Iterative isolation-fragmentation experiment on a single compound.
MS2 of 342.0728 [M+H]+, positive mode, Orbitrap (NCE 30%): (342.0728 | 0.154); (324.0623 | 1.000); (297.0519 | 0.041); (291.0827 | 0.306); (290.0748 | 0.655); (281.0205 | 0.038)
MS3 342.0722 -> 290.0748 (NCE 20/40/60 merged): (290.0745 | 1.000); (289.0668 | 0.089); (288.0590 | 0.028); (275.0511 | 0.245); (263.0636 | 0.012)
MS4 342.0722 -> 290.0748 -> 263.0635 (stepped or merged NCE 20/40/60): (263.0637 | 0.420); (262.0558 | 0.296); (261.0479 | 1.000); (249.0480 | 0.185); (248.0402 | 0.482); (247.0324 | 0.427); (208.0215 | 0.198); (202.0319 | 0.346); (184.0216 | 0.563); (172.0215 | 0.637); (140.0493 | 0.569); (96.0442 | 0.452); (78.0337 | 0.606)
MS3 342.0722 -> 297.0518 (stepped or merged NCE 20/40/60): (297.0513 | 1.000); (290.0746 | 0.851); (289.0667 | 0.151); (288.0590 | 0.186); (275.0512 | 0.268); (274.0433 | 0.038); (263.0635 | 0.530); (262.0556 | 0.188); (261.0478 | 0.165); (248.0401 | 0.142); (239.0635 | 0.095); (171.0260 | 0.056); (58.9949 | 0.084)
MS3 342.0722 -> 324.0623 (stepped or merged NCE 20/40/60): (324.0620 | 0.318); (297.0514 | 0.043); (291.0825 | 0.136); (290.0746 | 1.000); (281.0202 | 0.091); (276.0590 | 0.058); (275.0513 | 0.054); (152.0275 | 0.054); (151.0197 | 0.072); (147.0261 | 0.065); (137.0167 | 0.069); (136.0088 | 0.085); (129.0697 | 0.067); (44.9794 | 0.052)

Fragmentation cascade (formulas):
C17H16N3OS2+ -(H4OS)-> C17H12N3S+ -(CHN)-> C16H11N2S+
C17H16N3OS2+ -(CH3NO)-> C16H13N2S2+
C17H16N3OS2+ -(H2O)-> C17H14N3S2+
Q: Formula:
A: C17H15N3OS2
Q: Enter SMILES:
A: CC(O)(CNc1nc2cnccc2s1)c1cc2ccccc2s1
Q: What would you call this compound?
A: 2-(1-benzothiophen-2-yl)-1-({[1,3]thiazolo[4,5-c]pyridin-2-yl}amino)propan-2-ol
